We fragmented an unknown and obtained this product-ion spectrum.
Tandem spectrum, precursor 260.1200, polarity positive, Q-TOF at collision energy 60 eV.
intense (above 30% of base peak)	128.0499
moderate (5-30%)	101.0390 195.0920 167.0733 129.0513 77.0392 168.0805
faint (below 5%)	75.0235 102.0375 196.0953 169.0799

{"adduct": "[M+H]+", "fragments": "195.0920 C13H11N2+, 168.0805 C12H10N+, 167.0733 C12H9N+, 128.0499 C9H6N+", "formula": "C14H14FN3O", "groups": "amide; aniline nitrogen; benzene ring; pyridine; pyrrolidine", "smiles": "N1(c2ccc3ccccc3n2)CC(F)CC1C(N)=O", "name": "(2S,4R)-4-fluoro-1-(quinolin-2-yl)pyrrolidine-2-carboxamide"}
